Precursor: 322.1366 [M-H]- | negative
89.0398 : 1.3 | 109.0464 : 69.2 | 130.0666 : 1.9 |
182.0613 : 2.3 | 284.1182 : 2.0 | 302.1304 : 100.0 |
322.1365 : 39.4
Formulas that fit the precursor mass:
C13H26ClN3O2S (+1.4 ppm), C19H18FN3O (+1.5 ppm), C14H18F5N3 (+5.5 ppm), C14H27ClNO3P (+6.7 ppm); 36 CHNOPSFCl formulas within 10 ppm
MolecularFormula:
C19H18FN3O
Formula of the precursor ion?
C19H17FN3O-
Q: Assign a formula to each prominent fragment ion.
302.1304 C19H16N3O-, 109.0464 C7H6F-
Enter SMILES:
Cc1ccc(-n2nc(C)cc2NC(=O)Cc2ccccc2F)cc1
MS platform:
Bruker timsTOF Pro 2
CE:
20/40/60 eV combined
CCS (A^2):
181.6
